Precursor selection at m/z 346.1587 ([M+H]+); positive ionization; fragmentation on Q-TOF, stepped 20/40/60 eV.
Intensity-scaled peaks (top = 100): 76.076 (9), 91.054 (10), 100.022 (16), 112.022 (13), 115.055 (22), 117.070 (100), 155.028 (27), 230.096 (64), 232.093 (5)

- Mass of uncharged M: 345.1511
- What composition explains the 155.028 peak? C6H7N2OS+
- Going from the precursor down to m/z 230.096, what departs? C9H8
- Which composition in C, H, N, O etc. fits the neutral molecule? C18H23N3O2S
- Does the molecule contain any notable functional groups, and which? alcohol, urea, benzene ring, thiazole
- Any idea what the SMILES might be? Cc1ncc(CNC(=O)N(CCCO)C2CCc3ccccc32)s1
- Any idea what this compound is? 1-(2,3-dihydro-1H-inden-1-yl)-1-(3-hydroxypropyl)-3-[(2-methyl-1,3-thiazol-5-yl)methyl]urea
